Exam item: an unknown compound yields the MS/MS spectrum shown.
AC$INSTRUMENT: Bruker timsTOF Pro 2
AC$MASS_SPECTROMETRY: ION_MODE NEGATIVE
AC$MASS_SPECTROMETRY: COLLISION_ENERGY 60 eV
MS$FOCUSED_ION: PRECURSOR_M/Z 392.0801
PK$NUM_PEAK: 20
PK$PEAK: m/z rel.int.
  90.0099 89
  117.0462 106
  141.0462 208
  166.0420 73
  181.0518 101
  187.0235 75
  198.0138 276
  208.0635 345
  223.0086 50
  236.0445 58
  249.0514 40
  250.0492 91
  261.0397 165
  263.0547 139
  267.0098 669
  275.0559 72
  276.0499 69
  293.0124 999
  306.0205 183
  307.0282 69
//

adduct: [M-H]-
neutral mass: 393.0871
precursor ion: C17H13F3N5OS-
fragments: 307.0282 C13H6F3N4S-, 293.0124 C12H4F3N4S-, 263.0547 C12H6F3N4-, 261.0397 C12H4F3N4-, 187.0235 C6H2F3N4-
formula: C17H14F3N5OS
rdbe: 12
groups: amide, thioether, benzene ring, pyrazole, pyrimidine, trifluoromethyl
smiles: C=CCNC(=O)CSc1nc(C(F)(F)F)nc2c1cnn2-c1ccccc1
name: 2-{[1-phenyl-6-(trifluoromethyl)-1H-pyrazolo[3,4-d]pyrimidin-4-yl]sulfanyl}-N-(prop-2-en-1-yl)acetamide
